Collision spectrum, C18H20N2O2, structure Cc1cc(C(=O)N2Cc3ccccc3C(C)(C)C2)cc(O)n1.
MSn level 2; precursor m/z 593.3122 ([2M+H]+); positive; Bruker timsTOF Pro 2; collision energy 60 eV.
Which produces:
strong (>30%): 297.1591 [C18H21N2O2+]
medium (5-30%): 160.1129 [C11H14N+] 110.0596 [C6H8NO+] 136.0386 [C7H6NO2+]
weak (<5%): 138.0538 [C7H8NO2+]
Collision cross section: 250.9
